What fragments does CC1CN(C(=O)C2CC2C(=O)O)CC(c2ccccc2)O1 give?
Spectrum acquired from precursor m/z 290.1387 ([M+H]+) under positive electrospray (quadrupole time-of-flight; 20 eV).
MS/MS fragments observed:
strong (>30%): 290.1395 [C16H20NO4+] 272.1287 [C16H18NO3+] 178.1234 [C11H16NO+] 160.1128 [C11H14N+]
medium (5-30%): 171.0655 [C8H11O4+] 152.0701 [C8H10NO2+] 143.0863 [C11H11+] 113.0236 [C5H5O3+] 105.0704 [C8H9+]
weak (<5%): 197.0785 118.0665 [C8H8N+] 86.0601 [C4H8NO+]
CCS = 171.4
